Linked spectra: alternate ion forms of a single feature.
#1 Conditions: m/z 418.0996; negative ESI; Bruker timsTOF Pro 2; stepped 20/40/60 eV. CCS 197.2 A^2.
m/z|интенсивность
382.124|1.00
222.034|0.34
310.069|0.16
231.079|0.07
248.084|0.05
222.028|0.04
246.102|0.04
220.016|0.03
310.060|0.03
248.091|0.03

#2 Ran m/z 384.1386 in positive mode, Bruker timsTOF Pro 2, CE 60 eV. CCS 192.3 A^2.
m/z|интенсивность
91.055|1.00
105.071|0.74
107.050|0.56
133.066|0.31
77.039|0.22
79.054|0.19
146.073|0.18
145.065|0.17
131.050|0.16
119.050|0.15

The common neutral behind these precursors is 383.1302 from 418.0996 as [M+Cl]-, 383.1313 from 384.1386 as [M+H]+.
formula: C20H21N3O3S
fragments: from the [M+H]+ precursor, 133.066 C9H9O+, 107.050 C7H7O+, 105.071 C8H9+, 91.055 C7H7+, 77.039 C6H5+
smiles: CS(=O)(=O)c1ccc2ncnc(NCc3ccccc3OC3CCC3)c2c1
